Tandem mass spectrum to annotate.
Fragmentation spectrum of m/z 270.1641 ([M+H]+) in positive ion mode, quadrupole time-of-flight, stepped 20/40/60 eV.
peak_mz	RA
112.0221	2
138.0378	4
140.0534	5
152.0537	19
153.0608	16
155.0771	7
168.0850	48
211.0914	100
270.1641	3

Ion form [M+H]+; neutral M computed as 270.1641 - 1.0073 = 269.1568.
We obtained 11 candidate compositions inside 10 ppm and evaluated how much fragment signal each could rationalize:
C13H23N3OS +2.4 ppm, 92%
C8H18F3N7 -2.8 ppm, 0%
C18H20FN -4.3 ppm, 0%
C9H23N3O6 -6.9 ppm, 0%
Alternative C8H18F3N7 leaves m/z 140.0534 unexplained; C13H23N3OS annotates it as C7H10NS+.
Record: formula C13H23N3OS; mass accuracy +2.4 ppm; RDBE 4; chosen by fragment support.
Working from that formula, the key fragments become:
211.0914 C10H15N2OS+, loss of C3H9N
168.0850 C9H14NS+, loss of C4H10N2O
155.0771 C8H13NS+, loss of C5H11N2O
153.0608 C8H11NS+, loss of C5H13N2O
152.0537 C8H10NS+, loss of C5H14N2O
140.0534 C7H10NS+, loss of C6H14N2O
138.0378 C7H8NS+, loss of C6H16N2O
Answer: C13H23N3OS, CC(C)(C)c1csc(CCNC(=O)N(C)CC)n1
